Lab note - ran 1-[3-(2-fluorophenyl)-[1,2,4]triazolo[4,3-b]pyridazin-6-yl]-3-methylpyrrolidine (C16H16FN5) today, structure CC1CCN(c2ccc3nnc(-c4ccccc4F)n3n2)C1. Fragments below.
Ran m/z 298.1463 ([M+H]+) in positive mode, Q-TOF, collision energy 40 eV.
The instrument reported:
(298.1470, 49) <C16H17FN5+>, (242.0847, 14) <C12H9FN5+>, (215.0736, 38) <C11H8FN4+>, (195.0674, 3) <C11H7N4+>, (149.1079, 6), (147.0925, 4), (137.0519, 3), (133.0766, 14), (122.0971, 100), (122.0407, 13), (102.0343, 3), (93.0450, 2), (84.0812, 6) <C5H10N+>
CCS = 165.6
